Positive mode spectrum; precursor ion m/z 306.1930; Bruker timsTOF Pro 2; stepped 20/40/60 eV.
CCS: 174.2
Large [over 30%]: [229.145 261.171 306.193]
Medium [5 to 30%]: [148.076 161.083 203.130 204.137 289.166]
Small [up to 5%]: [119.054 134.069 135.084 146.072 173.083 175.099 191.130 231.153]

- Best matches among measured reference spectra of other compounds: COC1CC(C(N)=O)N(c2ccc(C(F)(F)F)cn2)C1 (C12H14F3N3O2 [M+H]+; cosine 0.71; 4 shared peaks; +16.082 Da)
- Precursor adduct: [M+H]+
- Neutral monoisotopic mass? 305.1852
- Formulas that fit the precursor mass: C15H23N5O2 (+1.8 ppm), C15H31NOS2 (+3.3 ppm), C13H28N3O3P (-3.6 ppm), C14H27NO6 (+6.2 ppm), C13H22F3N5 (+9.8 ppm); 10 CHNOPSFCl formulas within 10 ppm
- Formula: C15H23N5O2
- Which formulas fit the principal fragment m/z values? 289.166 C15H21N4O2+, 261.171 C14H21N4O+, 229.145 C13H17N4+, 203.130 C11H15N4+, 191.130 C10H15N4+, 173.083 C9H9N4+, 161.083 C8H9N4+, 146.072 C8H8N3+
- Detected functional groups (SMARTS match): amide; methoxy; piperidine; pyrrolidine; pyrimidine
- Molecular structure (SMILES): COC1CC(C(N)=O)N(c2cc(N3CCCCC3)ncn2)C1
